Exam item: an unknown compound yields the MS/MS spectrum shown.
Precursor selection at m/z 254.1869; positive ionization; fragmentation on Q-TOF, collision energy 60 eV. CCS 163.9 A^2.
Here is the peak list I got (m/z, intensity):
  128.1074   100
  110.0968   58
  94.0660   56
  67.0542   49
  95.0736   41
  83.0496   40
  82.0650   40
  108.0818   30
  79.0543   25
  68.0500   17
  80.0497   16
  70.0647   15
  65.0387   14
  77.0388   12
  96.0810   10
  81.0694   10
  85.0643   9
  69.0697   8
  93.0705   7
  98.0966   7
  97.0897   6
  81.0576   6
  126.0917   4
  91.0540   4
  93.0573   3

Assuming [M+H]+, subtracting the adduct gives 254.1869 - 1.0073 = 253.1796 Da for the neutral.
Tolerance 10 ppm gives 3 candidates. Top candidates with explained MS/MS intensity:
C10H24FN3O3 -2.2 ppm, 1%
C13H23N3O2 +2.4 ppm, 71%
C8H24ClN7 +5.7 ppm, 0%
On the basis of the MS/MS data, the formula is C13H23N3O2 (+2.4 ppm; 4 rings and double bonds).
Taking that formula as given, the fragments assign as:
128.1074 C7H14NO+, loss of C6H10N2O
110.0968 C7H12N+, loss of C6H12N2O2
95.0736 C6H9N+, loss of C7H15N2O2
94.0660 C6H8N+, loss of C7H16N2O2
67.0542 C5H7+, loss of C8H17N3O2
Substructures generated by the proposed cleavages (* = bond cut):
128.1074 *CN1CCC(CO)CC1
110.0968 *CC1CCN(C*)CC1
Hence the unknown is CC(C)(C)c1nc(CN2CCC(CO)CC2)no1, corresponding to C13H23N3O2.
